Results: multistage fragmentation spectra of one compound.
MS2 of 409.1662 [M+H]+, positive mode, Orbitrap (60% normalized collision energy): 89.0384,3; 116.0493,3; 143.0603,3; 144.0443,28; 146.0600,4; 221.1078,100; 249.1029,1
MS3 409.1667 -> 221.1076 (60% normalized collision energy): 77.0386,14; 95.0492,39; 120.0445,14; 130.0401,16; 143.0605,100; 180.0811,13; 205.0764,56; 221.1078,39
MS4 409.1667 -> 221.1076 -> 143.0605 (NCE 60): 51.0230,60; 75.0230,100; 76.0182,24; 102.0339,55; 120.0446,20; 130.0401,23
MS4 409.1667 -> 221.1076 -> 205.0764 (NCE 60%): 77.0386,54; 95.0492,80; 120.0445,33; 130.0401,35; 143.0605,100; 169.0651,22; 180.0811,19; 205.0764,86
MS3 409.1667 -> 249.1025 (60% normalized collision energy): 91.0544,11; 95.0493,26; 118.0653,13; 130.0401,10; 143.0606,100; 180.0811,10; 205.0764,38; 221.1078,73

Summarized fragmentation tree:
C25H21N4O2+ -(C10H8N2O2)-> C15H13N2+ -(C6H6)-> C9H7N2+
C25H21N4O2+ -(C10H8N2O2)-> C15H13N2+ -(CH4)-> C14H9N2+
C25H21N4O2+ -(C9H8N2O)-> C16H13N2O+
formula	C25H20N4O2
smiles	CN1C(=O)C(NC(=O)c2cc3ccccc3[nH]2)N=C(c2ccccc2)c2ccccc21
name	Devazepide
